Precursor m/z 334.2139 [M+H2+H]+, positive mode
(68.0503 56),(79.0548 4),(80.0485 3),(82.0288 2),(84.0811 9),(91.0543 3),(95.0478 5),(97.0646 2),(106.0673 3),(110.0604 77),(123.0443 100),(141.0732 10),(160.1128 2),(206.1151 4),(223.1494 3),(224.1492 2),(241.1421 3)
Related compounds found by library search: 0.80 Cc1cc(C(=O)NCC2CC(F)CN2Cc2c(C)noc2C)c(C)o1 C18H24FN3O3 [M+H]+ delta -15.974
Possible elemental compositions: C11H25N9OS (+2.1 ppm), C18H25F4N (-4.0 ppm), C18H25N3O3 (+4.2 ppm), C18H28ClF2N (+9.5 ppm); 24 CHNOPSFCl formulas within 10 ppm
Which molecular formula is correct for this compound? C18H25N3O3
Deduce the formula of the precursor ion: C18H28N3O3+
What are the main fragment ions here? 123.0443 C7H7O2+, 110.0604 C6H8NO+, 95.0478 C6H7O+, 84.0811 C5H10N+, 68.0503 C4H6N+
Give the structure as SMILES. c1(C)oc(C)cc1C(=O)NC1CCN(Cc2c(C)noc2C)CC1
Annotated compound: N-{1-[(3,5-dimethyl-1,2-oxazol-4-yl)methyl]piperidin-4-yl}-2,5-dimethylfuran-3-carboxamide
Which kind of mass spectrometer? Bruker timsTOF Pro 2
Energy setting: 40 eV
Collision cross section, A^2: 187.9
